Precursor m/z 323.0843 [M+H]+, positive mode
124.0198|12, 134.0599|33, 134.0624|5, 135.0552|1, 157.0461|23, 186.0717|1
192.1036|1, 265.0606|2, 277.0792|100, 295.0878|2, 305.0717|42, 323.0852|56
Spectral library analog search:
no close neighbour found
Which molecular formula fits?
C15H12F2N2O4
Structural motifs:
carboxylic acid; amide; benzene ring; pyridine
Structural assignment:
O=C(O)c1ccc(C(=O)NCc2ccccc2OC(F)F)cn1
Instrument:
Bruker timsTOF Pro 2
Which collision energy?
20 eV
Collision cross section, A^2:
173.8
